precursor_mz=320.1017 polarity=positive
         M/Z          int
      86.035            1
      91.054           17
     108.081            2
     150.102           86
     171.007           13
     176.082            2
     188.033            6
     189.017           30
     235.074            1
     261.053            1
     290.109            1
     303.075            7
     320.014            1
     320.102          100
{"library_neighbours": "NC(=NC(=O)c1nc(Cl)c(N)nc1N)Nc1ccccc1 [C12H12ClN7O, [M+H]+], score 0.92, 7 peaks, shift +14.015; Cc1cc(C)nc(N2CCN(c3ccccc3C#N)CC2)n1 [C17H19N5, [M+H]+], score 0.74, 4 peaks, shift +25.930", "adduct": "[M+H]+", "neutral_mass": "319.0948", "formula": "C13H14ClN7O", "fragments": "171.007 C5H4ClN4O+, 150.102 C8H12N3+, 91.054 C7H7+", "diagnostic_ions": "91.054 = benzyl/tropylium", "groups": "amide, guanidine, benzene ring, aryl chloride", "smiles": "NC(=NCc1ccccc1)NC(=O)c1nc(Cl)c(N)nc1N", "name": "Benzamil", "instrument": "Orbitrap ID-X", "collision_energy": "20% (normalized)"}
